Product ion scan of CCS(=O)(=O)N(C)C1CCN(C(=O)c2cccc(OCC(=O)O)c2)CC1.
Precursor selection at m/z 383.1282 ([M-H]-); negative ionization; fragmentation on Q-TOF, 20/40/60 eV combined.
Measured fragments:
major (over 30%): 325.1237 [C15H21N2O4S-], 383.1282 [C17H23N2O6S-]
moderate (5 to 30%): 93.0013 [C2H5O2S-], 93.9966 [CH4NO2S-], 122.0288 [C3H8NO2S-], 162.0565 [C9H8NO2-], 231.1146 [C13H15N2O2-], 233.1296 [C13H17N2O2-]
minor (up to 5%): 63.9628 [O2S-], 64.9701 [HO2S-], 202.0872 [C12H12NO2-]
